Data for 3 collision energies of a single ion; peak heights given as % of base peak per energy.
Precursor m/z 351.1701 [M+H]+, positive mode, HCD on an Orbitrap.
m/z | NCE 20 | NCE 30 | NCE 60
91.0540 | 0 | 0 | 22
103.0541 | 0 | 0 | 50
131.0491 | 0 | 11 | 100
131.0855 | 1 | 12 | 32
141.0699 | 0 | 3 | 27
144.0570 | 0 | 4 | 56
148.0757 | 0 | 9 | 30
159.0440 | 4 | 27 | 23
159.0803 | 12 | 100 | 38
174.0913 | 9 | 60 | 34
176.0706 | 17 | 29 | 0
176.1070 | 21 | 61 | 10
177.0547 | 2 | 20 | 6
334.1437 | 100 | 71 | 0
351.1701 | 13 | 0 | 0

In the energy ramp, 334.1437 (C21H20NO3+) starts as the base peak and 131.0491 (C9H7O+) ends as it.
1. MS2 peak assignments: 334.1437 C21H20NO3+; 176.1070 C11H14NO+; 176.0706 C10H10NO2+; 174.0913 C11H12NO+; 159.0803 C11H11O+; 159.0440 C10H7O2+; 148.0757 C9H10NO+; 144.0570 C10H8O+
2. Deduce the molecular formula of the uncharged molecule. C21H22N2O3
3. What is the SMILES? NC(=O)c1ccccc1CCC(=O)N1Cc2ccc(O)cc2C2(CC2)C1
